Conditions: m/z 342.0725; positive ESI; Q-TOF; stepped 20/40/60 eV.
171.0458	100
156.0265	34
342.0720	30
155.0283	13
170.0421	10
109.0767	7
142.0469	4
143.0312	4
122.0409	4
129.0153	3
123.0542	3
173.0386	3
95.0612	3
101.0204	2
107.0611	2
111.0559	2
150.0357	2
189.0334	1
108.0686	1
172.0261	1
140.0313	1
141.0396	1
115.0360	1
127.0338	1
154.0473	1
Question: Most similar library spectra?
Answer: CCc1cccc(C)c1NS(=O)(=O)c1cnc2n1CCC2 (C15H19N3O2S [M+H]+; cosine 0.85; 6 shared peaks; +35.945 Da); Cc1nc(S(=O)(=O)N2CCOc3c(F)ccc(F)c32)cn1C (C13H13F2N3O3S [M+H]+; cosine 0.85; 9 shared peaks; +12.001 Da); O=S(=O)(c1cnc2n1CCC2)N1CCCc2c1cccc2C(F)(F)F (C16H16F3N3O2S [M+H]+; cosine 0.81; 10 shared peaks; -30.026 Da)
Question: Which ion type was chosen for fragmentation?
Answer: [M+H]+
Question: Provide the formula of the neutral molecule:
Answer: C14H13F2N3O3S
Question: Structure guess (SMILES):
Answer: Fc1c(F)ccc2c1OCCN2S(=O)(=O)c1cnc2n1CCC2
